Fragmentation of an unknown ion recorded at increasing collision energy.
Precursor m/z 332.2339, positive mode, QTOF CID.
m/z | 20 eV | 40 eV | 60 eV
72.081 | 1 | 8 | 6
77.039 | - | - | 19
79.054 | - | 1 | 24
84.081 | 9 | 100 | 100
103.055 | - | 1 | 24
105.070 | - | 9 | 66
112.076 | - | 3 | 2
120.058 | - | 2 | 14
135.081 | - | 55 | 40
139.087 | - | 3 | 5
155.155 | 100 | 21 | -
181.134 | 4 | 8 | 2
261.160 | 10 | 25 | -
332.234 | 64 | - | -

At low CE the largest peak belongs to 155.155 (C9H19N2+); by high CE, 84.081 (C5H10N+) is largest.
ADDUCT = [M+H]+
FRAGMENTS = 261.160 C15H21N2O2+, 155.155 C9H19N2+, 135.081 C9H11O+, 120.058 C6H6N3+, 105.070 C8H9+, 103.055 C8H7+, 84.081 C5H10N+, 79.054 C6H7+
FORMULA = C19H29N3O2
NAME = N-[2-(2-methoxyphenyl)ethyl]-2-[(pyrrolidin-1-yl)methyl]pyrrolidine-1-carboxamide
SMILES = COc1ccccc1CCNC(=O)N1CCCC1CN1CCCC1
